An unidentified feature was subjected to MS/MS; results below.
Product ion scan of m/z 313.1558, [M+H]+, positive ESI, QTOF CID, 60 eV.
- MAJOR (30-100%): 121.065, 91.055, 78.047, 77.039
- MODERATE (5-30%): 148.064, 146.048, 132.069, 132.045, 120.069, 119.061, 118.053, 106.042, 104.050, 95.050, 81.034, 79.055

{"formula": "C18H20N2O3", "smiles": "COc1cccc(Cc2noc(C34CC3COC43CCC3)n2)c1"}
